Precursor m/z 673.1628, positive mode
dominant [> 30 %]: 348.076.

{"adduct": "[2M+Na]+", "formula": "C17H12FN3O3", "instrument": "Bruker timsTOF Pro 2", "collision_energy": "20/40 eV combined", "ccs": "254.7"}
